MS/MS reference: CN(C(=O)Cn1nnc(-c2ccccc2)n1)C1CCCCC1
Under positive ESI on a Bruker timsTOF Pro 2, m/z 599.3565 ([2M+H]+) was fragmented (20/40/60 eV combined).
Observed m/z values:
        m/z (Th)    Abundance (%)
         112.113               14
         126.128               12
         133.076                3
         154.123               29
         162.102                2
         169.133                9
         190.098               26
         272.176               33
         273.174                2
         300.182              100
CCS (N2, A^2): 249.2
